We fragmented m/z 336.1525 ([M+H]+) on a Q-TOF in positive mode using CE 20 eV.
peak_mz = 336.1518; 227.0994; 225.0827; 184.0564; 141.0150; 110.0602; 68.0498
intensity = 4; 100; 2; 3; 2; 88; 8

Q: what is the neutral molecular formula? C17H19F2N3O2. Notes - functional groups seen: amide; tertiary amine; benzene ring; piperazine; aryl fluoride. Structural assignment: Cc1noc(C)c1CN1CCN(C(=O)c2c(F)cccc2F)CC1.
